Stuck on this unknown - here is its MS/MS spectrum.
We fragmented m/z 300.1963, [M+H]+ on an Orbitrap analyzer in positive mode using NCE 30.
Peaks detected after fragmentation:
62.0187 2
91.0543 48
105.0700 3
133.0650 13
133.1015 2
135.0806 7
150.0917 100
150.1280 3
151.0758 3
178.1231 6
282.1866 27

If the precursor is [M+H]+, then M = 300.1963 - 1.0073 = 299.1890 Da.
For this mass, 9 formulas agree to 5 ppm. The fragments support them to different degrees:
C12H25N7S -0.6 ppm, 27%
C10H27FN5O2P +1.3 ppm, 15%
C19H25NO2 +1.7 ppm, 99%
C16H26FNO3 -2.2 ppm, 93%
C14H26ClN5 +4.5 ppm, 29%
In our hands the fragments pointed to C19H25NO2: +1.7 ppm, RDBE 8.
Explained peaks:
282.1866 C19H24NO+, loss of water (H2O)
178.1231 C11H16NO+, loss of C8H10O
150.0917 C9H12NO+, loss of C10H14O
135.0806 C9H11O+, loss of C10H15NO
133.0650 C9H9O+, loss of C10H17NO
105.0700 C8H9+, loss of C11H17NO2
91.0543 C7H7+, loss of C12H19NO2; benzyl/tropylium
Give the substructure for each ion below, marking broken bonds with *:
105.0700 *CCc1ccccc1
91.0543 *Cc1ccccc1
Answer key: Lopac-N-153 (C19H25NO2); SMILES CC(CCc1ccccc1)NC(C)C(O)c1ccc(O)cc1
Based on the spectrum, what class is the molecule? Benzene and substituted derivatives / Phenylpropanes
